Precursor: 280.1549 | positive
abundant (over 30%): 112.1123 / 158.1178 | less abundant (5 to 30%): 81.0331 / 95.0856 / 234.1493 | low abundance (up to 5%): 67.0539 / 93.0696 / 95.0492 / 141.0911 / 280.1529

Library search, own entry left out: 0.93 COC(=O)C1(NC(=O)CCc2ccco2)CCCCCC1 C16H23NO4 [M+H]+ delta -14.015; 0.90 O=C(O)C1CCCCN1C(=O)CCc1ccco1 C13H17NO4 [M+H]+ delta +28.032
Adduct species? [M+H]+
Best-fit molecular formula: C15H21NO4
Assign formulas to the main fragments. 234.1493 C14H20NO2+, 158.1178 C8H16NO2+, 112.1123 C7H14N+, 95.0856 C7H11+, 81.0331 C5H5O+
Neutral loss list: CH2O2 (formic acid (or H2O + CO)) to 234.1493
Identify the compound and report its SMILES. O=C(CCc1ccco1)NC1(C(=O)O)CCCCCC1
Give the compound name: 1-[3-(furan-2-yl)propanamido]cycloheptane-1-carboxylic acid
MS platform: Bruker timsTOF Pro 2
Energy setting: 20/40/60 eV combined
Collision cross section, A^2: 159.9
